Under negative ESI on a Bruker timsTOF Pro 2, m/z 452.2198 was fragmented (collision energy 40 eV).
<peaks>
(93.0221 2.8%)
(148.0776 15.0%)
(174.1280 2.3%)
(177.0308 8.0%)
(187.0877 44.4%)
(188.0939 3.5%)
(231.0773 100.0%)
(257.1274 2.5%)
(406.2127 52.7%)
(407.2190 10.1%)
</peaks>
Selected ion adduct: [M+HCOO]-. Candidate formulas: C15H31FN7O3P (+1.5 ppm), C24H29N3O3 (+1.7 ppm), C16H33F4N3O2S (-3.3 ppm), C19H35FNO5P (-5.1 ppm); 63 CHNOPSFCl formulas within 10 ppm. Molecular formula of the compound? C24H29N3O3. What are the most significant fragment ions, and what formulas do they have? 406.2127 C24H28N3O3-; 231.0773 C12H11N2O3-; 187.0877 C11H11N2O-; 177.0308 C8H5N2O3-; 148.0776 C9H10NO-. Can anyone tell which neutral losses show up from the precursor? CH2O2 (formic acid from the adduct) to 406.2127. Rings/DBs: 12. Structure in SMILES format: C(NC(=O)c1ccnc(OC2CCC2)c1)C(=O)N1CCC(Cc2ccccc2)CC1.
